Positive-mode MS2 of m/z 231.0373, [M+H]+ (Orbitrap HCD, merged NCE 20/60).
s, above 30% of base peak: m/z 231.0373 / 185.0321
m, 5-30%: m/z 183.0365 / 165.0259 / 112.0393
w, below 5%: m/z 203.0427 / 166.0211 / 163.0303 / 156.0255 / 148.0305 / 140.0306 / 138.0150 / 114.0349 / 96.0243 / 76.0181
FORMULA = C9H5F3N2O2
SMILES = n1c(C(F)(F)F)cn2cccc(C(=O)O)c12
